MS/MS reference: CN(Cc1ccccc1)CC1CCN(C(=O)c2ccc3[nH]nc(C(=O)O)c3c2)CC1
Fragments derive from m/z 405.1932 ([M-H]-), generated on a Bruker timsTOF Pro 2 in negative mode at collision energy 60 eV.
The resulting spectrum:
30-100% | 116.0380 [C7H4N2-] / 226.0989 [C13H12N3O-]
5-30% | 130.0544 [C8H6N2-] / 144.0329 [C8H4N2O-] / 172.0515 [C9H6N3O-] / 184.0504 / 185.0593 / 269.1412 [C15H17N4O-]
0-5% | 115.0301 [C7H3N2-] / 184.0564
Ion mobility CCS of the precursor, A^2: 207.0
